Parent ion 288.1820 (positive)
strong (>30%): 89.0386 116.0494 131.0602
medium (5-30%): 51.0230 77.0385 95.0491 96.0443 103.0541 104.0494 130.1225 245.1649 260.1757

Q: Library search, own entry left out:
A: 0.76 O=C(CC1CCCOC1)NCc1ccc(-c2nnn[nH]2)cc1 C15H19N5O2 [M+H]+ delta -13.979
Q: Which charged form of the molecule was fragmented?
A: [M+H]+
Q: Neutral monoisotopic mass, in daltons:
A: 287.1746
Q: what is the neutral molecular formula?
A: C15H21N5O
Q: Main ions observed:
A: 116.0494 C8H6N+; 104.0494 C7H6N+; 89.0386 C7H5+
Q: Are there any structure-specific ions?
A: 77.0385 = phenyl
Q: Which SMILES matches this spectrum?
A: CCCC(C)CC(=O)NCc1ccc(-c2nn[nH]n2)cc1
Q: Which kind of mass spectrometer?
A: Orbitrap ID-X, MSn scans merged into one pseudo-MS2
Q: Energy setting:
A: merged NCE 20/30/40/60
